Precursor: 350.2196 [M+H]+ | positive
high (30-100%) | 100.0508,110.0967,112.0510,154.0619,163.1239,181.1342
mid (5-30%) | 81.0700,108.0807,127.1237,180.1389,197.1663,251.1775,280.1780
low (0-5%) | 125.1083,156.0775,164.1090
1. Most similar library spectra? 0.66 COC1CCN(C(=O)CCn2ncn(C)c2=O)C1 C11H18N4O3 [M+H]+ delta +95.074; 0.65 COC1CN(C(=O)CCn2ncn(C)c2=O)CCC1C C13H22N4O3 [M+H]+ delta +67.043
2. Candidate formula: C17H27N5O3
3. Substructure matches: amide; pyrrolidine
4. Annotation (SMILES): CCCC(=O)N1CC2CCC(NC(=O)CCn3ncn(C)c3=O)C2C1
5. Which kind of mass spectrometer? Bruker timsTOF Pro 2
6. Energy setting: 40 eV
7. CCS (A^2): 177.1
